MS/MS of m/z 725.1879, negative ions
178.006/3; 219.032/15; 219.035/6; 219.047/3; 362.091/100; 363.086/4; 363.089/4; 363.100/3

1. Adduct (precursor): [2M-H]-
2. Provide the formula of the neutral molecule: C17H18ClN3O4
3. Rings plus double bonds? 10
4. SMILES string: OC1CC(CO)N(C(=O)Nc2ccnc(Oc3ccccc3Cl)c2)C1
5. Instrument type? Bruker timsTOF Pro 2
6. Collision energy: stepped 20/40/60 eV
7. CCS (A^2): 257.5
